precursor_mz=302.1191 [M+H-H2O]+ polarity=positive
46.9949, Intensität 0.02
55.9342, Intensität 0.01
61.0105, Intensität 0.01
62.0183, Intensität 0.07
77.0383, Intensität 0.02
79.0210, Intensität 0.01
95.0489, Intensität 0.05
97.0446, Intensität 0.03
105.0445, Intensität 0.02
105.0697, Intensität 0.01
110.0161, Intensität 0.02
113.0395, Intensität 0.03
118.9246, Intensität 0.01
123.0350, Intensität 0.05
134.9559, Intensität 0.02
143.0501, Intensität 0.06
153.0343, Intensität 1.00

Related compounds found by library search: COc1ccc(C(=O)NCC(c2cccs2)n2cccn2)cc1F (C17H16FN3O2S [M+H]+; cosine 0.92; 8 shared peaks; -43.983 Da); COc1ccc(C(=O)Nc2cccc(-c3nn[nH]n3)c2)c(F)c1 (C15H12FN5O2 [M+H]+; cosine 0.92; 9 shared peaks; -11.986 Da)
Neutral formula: C17H18FNO4
Structure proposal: COc1ccc(C(=O)NCC2(O)CCCc3occc32)cc1F
MS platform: Orbitrap ID-X
CE: NCE 60%
